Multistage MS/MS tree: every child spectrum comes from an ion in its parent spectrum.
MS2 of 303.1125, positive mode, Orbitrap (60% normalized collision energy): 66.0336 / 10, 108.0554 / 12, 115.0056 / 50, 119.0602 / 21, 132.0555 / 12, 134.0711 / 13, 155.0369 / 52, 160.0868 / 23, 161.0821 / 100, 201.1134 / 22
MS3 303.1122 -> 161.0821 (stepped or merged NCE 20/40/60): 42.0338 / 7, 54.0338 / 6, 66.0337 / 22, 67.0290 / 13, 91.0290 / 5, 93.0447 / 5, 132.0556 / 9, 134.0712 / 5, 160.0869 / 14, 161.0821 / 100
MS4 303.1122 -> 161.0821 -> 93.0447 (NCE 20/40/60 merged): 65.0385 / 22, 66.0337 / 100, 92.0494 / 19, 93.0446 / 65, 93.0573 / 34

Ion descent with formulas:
C14H16ClN6+ -(C6H7ClN2)-> C8H9N4+ -(C3H4N2)-> C5H5N2+
Ion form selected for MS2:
[M+H]+
What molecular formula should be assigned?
C14H15ClN6
Which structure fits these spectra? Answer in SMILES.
Cc1cc(N2CC(Cn3cc(Cl)cn3)C2)n2nccc2n1
